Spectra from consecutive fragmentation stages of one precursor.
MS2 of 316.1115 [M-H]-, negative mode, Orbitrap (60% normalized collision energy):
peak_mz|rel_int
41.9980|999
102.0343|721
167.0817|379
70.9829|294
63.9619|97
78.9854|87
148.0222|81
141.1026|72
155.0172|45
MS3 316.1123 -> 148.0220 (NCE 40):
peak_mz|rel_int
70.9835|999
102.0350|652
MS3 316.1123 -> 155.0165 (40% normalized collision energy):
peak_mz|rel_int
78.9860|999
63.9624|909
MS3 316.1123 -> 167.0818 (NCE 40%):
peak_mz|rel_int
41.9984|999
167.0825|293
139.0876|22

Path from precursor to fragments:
C16H18N3O2S- -(C8H12N2O2)-> C8H6NS-
C16H18N3O2S- -(C8H7NS)-> C8H11N2O2-
1. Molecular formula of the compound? C16H19N3O2S
2. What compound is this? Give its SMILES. O=C(N)C1CCCCC1NC(=O)Cc1nsc2ccccc12
